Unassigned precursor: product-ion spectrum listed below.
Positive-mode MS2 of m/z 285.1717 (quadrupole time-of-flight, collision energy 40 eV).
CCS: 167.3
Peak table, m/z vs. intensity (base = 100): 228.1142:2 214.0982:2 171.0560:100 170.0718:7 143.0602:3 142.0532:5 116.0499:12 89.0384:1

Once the [M+H]+ adduct is accounted for, M = 285.1717 - 1.0073 = 284.1644 Da.
Formula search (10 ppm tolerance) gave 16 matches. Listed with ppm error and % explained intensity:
C8H22ClFN8 +1.5 ppm, 80%
C16H20N4O +2.5 ppm, 97%
C9H17FN10 +7.9 ppm, 21%
Top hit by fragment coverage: C16H20N4O [+2.5 ppm, RDBE 9]
Main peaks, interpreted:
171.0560 C10H7N2O+, loss of C6H14N2
170.0718 C10H8N3+, loss of C6H13NO
142.0532 C9H6N2+, loss of C7H15N2O
Parts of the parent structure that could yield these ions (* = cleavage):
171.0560 *C(=O)c1ccn(-c2ccccc2)n1
142.0532 *c1ccn(-c2ccccc2)n1
Verdict: O=C(c1ccn(-c2ccccc2)n1)N1CCN(C)CC1C (formula C16H20N4O).
